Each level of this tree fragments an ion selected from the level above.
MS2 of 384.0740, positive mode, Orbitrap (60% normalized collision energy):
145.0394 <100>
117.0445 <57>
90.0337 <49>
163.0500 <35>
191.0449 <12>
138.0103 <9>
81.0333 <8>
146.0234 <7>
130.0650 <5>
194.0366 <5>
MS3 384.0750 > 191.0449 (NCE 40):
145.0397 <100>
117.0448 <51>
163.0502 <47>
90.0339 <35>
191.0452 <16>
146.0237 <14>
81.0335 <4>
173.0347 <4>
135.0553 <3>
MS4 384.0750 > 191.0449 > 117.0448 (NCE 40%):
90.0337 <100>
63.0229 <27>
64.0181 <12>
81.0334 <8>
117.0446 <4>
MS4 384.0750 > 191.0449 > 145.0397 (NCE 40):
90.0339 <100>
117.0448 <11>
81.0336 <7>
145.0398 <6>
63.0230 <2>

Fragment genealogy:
C19H15ClN3O4+ -(C10H8ClNO)-> C9H7N2O3+ -(C2H2O3)-> C7H5N2+
C19H15ClN3O4+ -(C10H8ClNO)-> C9H7N2O3+ -(CH2O2)-> C8H5N2O+
adduct: [M+H]+
formula: C19H14ClN3O4
smiles: O=C(OC1CCN(c2ccccc2Cl)C1=O)c1n[nH]c(=O)c2ccccc12
